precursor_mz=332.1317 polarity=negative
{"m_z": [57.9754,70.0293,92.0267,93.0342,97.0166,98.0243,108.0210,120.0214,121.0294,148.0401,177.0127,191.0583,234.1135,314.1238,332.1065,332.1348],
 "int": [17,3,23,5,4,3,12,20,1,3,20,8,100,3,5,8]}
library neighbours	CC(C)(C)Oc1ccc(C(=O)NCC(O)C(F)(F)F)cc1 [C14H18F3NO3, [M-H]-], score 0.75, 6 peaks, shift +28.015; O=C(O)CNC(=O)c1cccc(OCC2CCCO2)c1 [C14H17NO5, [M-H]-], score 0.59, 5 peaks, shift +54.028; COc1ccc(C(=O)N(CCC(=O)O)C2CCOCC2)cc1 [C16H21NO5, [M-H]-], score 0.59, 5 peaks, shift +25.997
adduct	[M-H]-
formula	C18H23NO3S
fragments	234.1135 C13H16NO3-, 191.0583 C10H9NO3-, 120.0214 C7H4O2-, 93.0342 C6H5O-, 92.0267 C6H4O-
smiles	CC(C)Oc1ccc(C(=O)NCC(C)(O)Cc2ccsc2)cc1
instrument	Orbitrap ID-X, MSn scans merged into one pseudo-MS2
collision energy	NCE 20/30/40/60 merged
